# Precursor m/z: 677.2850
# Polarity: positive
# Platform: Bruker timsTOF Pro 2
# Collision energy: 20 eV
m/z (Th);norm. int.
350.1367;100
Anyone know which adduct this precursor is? [2M+Na]+. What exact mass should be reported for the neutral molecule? 327.1471. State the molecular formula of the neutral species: C19H21NO4. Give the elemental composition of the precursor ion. C38H42N2NaO8+. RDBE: 10.
